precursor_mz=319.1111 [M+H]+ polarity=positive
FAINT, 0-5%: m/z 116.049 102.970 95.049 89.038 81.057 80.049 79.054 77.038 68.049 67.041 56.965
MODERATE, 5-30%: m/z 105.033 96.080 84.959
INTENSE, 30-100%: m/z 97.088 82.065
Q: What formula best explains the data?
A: C16H18N2O3S
Q: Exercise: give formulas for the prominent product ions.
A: 97.088 C6H11N+, 96.080 C6H10N+, 82.065 C5H8N+
Q: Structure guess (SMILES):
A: Cc1nc(S(=O)(=O)N2CCCC3CC32)c(-c2ccccc2)o1
Q: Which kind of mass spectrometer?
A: Orbitrap ID-X
Q: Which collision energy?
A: NCE 60%
